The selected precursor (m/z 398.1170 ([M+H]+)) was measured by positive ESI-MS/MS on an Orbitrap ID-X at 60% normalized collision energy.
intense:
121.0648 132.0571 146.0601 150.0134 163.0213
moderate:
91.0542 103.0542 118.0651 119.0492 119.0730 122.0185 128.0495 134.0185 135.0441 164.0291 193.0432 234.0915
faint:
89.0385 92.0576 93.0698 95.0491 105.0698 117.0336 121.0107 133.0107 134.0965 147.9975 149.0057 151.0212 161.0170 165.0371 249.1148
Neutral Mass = 397.1096
Precursor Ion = C20H20N3O4S+
Fragments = 146.0601 C9H8NO+, 132.0571 C9H8O+, 121.0648 C8H9O+
Diagnostic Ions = 91.0542 = benzyl/tropylium
Formula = C20H19N3O4S
Rdbe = 13
Groups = ester; amide; methoxy; benzene ring
Smiles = COC(=O)C(Cc1ccccc1)NC(=O)c1snnc1-c1ccc(OC)cc1
